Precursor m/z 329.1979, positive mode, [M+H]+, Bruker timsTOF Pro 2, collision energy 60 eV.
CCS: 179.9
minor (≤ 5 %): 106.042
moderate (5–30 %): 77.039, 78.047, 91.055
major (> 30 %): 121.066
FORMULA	C18H24N4O2
SMILES	COc1ccc(CN2CCCN(c3nnc(C4CC4)o3)CC2)cc1
